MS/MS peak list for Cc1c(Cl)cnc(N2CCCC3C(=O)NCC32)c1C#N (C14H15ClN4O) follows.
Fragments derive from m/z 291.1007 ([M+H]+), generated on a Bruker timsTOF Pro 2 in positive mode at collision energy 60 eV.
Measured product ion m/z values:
77.0390 382 C6H5+
79.0550 200 C6H7+
83.0372 153
96.0443 224 C5H6NO+
115.0292 299 C7H3N2+
117.0449 139 C7H5N2+
123.9950 572 C6H3ClN+
126.0110 144 C6H5ClN+
151.0058 999 C7H4ClN2+
153.0226 236 C7H6ClN2+
167.0333 166
180.0326 593 C8H7ClN3+
192.0314 527 C9H7ClN3+
203.0381 143 C11H8ClN2+
218.0480 237 C11H9ClN3+
230.0496 209 C12H9ClN3+
